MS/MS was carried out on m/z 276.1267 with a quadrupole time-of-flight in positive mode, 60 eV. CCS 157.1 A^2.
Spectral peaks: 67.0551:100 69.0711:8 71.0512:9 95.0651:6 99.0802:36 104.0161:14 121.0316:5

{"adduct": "[M+H]+", "formula": "C12H21NO4S", "name": "4-[1-(methoxymethyl)cyclobutanecarbonyl]-1lambda6,4-thiazepane-1,1-dione", "smiles": "COCC1(C(=O)N2CCCS(=O)(=O)CC2)CCC1"}
